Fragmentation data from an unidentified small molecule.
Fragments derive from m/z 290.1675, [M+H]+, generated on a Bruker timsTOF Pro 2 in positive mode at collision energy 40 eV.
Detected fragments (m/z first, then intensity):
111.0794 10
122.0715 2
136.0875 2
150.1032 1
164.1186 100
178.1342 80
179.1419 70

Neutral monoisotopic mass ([M+H]+): 290.1675 - 1.0073 = 289.1602 Da
Elemental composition C16H20FN3O (+4.1 ppm, RDBE 8), picked from 13 formulas within 10 ppm.
Fragment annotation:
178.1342 C10H16N3+, loss of C6H5FO
164.1186 C9H14N3+, loss of C7H7FO
Likely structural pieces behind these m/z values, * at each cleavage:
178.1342 *C(C)c1nnc2n1CC(C)(C)CC2
The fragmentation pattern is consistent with CC(Oc1ccc(F)cc1)c1nnc2n1CC(C)(C)CC2, formula C16H20FN3O.
